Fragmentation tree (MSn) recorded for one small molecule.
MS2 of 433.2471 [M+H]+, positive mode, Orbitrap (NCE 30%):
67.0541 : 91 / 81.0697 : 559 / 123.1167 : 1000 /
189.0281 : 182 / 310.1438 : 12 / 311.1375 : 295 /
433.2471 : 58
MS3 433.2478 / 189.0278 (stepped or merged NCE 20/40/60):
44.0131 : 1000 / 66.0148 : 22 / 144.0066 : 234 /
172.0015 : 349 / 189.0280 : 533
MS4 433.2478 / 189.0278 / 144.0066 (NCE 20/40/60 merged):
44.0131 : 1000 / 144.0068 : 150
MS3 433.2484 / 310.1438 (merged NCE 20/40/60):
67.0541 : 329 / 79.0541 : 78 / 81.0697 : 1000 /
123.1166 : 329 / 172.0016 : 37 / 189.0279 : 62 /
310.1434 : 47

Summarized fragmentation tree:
C22H33F4N2O2+, minus C18H28 gives C4H5F4N2O2+, minus CH3NO gives C3H2F4NO+
Q: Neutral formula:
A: C22H32F4N2O2
Q: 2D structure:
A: FC(F)(C(=O)NC(C)C1CC2CCC1C2)C(F)(F)C(=O)NC(C)C1CC2CCC1C2
